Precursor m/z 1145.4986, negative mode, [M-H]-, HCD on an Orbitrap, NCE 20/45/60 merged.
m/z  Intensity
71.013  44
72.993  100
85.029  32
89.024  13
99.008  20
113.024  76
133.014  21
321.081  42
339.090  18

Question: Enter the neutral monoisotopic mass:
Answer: 1146.5094
Question: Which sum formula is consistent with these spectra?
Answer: C54H82O26
Question: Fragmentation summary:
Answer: 321.081 C12H17O10-, 113.024 C5H5O3-, 85.029 C4H5O2-, 72.993 C2HO3-, 71.013 C3H3O2-
Question: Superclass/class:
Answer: Terpene glycosides
Question: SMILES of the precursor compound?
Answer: CC1OC(OC2C(OC3C(OC4C(OC5CCC6(C)C(CCC7(C)C6CC=C6C8CC(C)(C(=O)O)CCC8(C)CCC67C)C5(C)CO)OC(C(=O)O)C(O)C4O)OC(C(=O)O)C(O)C3O)OC(C(=O)O)C(O)C2O)C(O)C(O)C1O
